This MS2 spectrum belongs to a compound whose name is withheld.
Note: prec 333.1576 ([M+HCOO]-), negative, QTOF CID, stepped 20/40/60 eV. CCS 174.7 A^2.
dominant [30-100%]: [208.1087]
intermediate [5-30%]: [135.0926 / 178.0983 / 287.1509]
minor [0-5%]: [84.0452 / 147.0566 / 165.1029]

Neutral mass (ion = [M+HCOO]-): 333.1576 - 44.9982 = 288.1594 Da.
Mass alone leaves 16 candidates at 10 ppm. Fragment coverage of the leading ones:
C8H20N10S +0.3 ppm, 100%
C15H20N4O2 +2.7 ppm, 100%
C10H18F2N8 -9.9 ppm, 100%
C8H20N10S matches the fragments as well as C15H20N4O2; still, the formula is C15H20N4O2 (+2.7 ppm, RDBE 8).
The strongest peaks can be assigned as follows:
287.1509 C15H19N4O2-, loss of formic acid from the adduct (CH2O2)
208.1087 C10H14N3O2-, loss of C6H7NO2
178.0983 C9H12N3O-, loss of C7H9NO3
147.0566 C8H7N2O-, loss of C8H14N2O3
135.0926 C8H11N2-, loss of C8H10N2O4
Which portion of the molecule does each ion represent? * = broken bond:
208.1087 *NC(=O)C1CCOC1c1cnn(C)c1C
Taken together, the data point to Cc1c(C2OCCC2C(=O)NCc2ccc[nH]2)cnn1C (C15H20N4O2).
